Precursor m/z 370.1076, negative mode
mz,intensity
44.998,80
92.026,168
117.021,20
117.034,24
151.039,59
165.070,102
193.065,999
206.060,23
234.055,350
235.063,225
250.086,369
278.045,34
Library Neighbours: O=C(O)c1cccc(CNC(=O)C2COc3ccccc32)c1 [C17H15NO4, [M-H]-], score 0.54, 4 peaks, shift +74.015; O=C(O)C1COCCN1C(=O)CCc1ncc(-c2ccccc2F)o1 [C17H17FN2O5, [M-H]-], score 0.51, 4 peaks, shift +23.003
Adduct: [M-H]-
Formula: C23H17NO4
Fragments: 250.086 C16H12NO2-, 235.063 C15H9NO2-, 234.055 C15H8NO2-, 193.065 C14H9O-, 92.026 C6H4O-
Class: Phenylpropanoids and polyketides / Isoflavonoids
Smiles: COc1cccc(C(=O)Nc2oc3ccccc3c(=O)c2-c2ccccc2)c1
Instrument: Orbitrap ID-X
Collision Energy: 60% (normalized)
